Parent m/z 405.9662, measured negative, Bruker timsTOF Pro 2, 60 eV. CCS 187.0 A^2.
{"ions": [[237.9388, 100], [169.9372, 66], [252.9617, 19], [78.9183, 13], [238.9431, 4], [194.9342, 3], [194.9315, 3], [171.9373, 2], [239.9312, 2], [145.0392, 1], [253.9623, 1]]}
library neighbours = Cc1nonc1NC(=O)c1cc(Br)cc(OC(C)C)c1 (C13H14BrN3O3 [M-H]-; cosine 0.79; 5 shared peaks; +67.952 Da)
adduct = [M-H]-
formula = C16H11BrFN3O2S
groups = amide; methoxy; benzene ring; aryl fluoride; aryl bromide
smiles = COc1cc(Br)cc(C(=O)Nc2nc(-c3ccc(F)cc3)ns2)c1
